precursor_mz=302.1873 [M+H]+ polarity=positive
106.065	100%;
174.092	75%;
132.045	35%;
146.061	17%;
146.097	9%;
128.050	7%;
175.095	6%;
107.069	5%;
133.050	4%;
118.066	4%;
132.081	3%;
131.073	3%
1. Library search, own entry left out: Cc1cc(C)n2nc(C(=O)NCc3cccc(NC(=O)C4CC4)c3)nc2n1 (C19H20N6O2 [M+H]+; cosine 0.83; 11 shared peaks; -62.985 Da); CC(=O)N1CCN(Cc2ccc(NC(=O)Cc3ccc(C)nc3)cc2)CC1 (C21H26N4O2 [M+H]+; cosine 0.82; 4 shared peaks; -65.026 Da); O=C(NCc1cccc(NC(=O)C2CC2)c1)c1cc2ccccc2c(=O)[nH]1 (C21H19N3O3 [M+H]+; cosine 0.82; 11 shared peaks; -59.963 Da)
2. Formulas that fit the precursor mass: C9H25ClFN7O (+2.4 ppm), C8H25FN7O2P (+2.9 ppm), C17H23N3O2 (+3.3 ppm), C14H27ClF3N (+5.4 ppm); 16 CHNOPSFCl formulas within 10 ppm
3. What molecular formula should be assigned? C17H23N3O2
4. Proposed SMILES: CC(=O)N1CCN(Cc2ccccc2NC(=O)C2CC2)CC1
5. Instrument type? Bruker timsTOF Pro 2
6. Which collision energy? 40 eV
